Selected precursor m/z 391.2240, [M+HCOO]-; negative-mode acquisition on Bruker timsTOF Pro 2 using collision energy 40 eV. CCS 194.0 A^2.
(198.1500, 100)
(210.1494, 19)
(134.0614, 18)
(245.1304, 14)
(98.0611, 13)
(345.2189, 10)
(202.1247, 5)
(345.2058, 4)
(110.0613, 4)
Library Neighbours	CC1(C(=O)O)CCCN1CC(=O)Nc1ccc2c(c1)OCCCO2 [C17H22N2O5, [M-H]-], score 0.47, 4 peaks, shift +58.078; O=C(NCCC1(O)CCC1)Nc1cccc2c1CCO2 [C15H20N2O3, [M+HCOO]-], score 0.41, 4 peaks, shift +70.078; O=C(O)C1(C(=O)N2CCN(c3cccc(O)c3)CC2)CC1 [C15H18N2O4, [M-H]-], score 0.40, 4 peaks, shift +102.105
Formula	C20H30N2O3
Groups	amide; alcohol; benzene ring; piperidine
Smiles	C1C(C(=O)NC(C)(CC)CCO)CCCN1C(=O)c1ccc(C)cc1
